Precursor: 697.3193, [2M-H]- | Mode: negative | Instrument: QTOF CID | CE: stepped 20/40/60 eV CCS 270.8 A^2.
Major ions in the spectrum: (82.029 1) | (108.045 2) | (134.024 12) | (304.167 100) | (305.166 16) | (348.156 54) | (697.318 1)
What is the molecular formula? C17H23N3O5
Exercise: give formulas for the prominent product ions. 348.156 C17H22N3O5-, 304.167 C16H22N3O3-, 134.024 C7H4NO2-
Resolved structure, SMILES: CCCN1CCN(C(=O)c2cccn(CC(=O)O)c2=O)C(C)(C)C1=O
